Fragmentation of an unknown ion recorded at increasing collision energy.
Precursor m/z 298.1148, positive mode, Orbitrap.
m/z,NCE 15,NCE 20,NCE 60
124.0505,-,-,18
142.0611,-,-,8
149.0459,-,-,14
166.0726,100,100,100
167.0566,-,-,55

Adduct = [M]+
Formula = C11H16N5O5+
Class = Nucleosides, nucleotides, and analogues > Purine nucleosides
Smiles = Cn1c[n+](C2OC(CO)C(O)C2O)c2[nH]c(N)nc(=O)c21
